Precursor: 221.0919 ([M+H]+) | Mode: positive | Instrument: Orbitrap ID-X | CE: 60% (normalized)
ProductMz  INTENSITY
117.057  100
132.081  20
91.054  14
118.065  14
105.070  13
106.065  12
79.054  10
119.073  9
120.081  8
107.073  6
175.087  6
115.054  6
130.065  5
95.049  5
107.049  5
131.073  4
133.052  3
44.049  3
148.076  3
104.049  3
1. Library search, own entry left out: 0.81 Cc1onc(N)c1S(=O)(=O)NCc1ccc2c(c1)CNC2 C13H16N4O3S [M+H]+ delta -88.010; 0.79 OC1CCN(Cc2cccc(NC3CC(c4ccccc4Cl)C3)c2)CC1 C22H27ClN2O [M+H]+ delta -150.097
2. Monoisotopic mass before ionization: 220.0848
3. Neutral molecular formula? C11H12N2O3
4. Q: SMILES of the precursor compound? c1ccc(N2CCNC2=O)c(C)c1C(=O)O
5. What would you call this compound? 2-methyl-3-(2-oxoimidazolidin-1-yl)benzoic acid
